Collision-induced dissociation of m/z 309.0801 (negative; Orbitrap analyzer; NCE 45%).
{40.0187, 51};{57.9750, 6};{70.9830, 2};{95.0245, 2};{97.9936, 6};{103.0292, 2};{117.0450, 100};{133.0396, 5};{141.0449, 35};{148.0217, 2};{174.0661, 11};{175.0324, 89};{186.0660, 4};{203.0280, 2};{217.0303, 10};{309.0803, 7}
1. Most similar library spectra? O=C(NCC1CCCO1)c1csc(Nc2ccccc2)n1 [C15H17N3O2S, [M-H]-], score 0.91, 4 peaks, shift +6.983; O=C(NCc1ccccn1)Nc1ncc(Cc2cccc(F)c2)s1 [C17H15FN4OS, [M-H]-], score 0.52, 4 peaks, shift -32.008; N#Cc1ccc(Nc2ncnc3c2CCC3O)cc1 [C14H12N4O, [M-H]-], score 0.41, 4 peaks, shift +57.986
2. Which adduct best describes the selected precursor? [M-H]-
3. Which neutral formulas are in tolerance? C16H11FN4O2 (+2.5 ppm), C6H18ClF2N6O2P (-3.8 ppm), C12H19FO6S (-4.1 ppm), C16H14N4OS (-4.7 ppm); 30 CHNOPSFCl formulas within 5 ppm
4. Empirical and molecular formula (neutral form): C16H14N4OS
5. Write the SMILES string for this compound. O=C(NCc1ccncc1)c1csc(Nc2ccccc2)n1
